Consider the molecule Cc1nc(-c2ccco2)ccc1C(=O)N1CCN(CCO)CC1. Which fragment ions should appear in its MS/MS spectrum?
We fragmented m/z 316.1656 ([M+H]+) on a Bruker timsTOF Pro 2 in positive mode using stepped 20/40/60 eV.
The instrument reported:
low abundance (≤ 5 %) at m/z 204.067 113.108 [C6H13N2+].
less abundant (5–30 %) at m/z 158.061 [C10H8NO+] 316.167 [C17H22N3O3+] 103.055 130.066 [C9H8N+] 140.050 [C10H6N+] 131.051 188.071 [C11H10NO2+] 207.114 77.039 [C6H5+].
abundant (> 30 %) at m/z 186.056 [C11H8NO2+].
CCS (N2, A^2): 184.3
